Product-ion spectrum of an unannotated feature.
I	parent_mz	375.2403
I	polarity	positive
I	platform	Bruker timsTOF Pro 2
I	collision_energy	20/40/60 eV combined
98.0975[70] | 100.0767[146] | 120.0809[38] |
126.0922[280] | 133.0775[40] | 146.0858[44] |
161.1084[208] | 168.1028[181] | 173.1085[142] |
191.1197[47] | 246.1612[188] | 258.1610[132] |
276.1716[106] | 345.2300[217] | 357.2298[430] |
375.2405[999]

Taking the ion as [M+H]+, the neutral mass is 375.2403 - 1.0073 = 374.2330 Da.
Accurate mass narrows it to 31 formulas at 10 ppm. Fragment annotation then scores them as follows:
C18H35N2O4P -1.1 ppm, 81%
C20H30N4O3 +3.3 ppm, 100%
C14H31N8O2P +6.1 ppm, 85%
C13H27FN10O2 +7.4 ppm, 94%
best_formula=C20H30N4O3 ppm_error=+3.3 rdbe=8
Fragments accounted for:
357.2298 C20H29N4O2+, loss of water (H2O)
345.2300 C19H29N4O2+, loss of formaldehyde (CH2O)
246.1612 C14H20N3O+, loss of C6H11NO2
161.1084 C10H13N2+, loss of C10H18N2O3
126.0922 C7H12NO+, loss of C13H19N3O2
Top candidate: 1-(4-{1-methyl-1,5,6,7-tetrahydrospiro[imidazo[4,5-c]pyridine-4,4'-oxan]-5-yl}-4-oxobutan-2-yl)piperidin-2-one, C20H30N4O3, SMILES CC(CC(=O)N1CCc2c(ncn2C)C12CCOCC2)N1CCCCC1=O
Caveat: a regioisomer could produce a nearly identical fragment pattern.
